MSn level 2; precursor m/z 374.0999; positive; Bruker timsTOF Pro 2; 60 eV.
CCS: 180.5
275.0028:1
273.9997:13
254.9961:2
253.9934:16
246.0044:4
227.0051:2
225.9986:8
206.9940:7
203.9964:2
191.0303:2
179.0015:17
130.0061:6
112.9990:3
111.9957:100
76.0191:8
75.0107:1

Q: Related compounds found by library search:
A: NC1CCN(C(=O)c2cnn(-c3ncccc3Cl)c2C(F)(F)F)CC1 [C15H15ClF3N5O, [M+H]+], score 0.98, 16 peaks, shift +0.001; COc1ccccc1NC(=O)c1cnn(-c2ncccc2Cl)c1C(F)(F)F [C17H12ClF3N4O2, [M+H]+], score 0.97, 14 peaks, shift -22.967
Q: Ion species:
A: [M+H]+
Q: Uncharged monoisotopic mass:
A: 373.0917
Q: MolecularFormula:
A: C15H15ClF3N5O
Q: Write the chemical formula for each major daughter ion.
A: 273.9997 C10H4ClF3N3O+; 253.9934 C10H3ClF2N3O+; 246.0044 C9H4ClF3N3+
Q: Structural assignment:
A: O=C(c1cnn(-c2ncccc2Cl)c1C(F)(F)F)N1CCCNCC1
